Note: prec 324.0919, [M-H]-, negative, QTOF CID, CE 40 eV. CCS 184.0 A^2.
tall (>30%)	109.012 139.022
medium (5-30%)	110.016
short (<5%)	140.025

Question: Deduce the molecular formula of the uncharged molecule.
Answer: C15H19NO5S
Question: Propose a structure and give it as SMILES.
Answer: C(=O)(NC(C(=O)O)C1CCCOC1)c1cc2c(s1)CCOC2
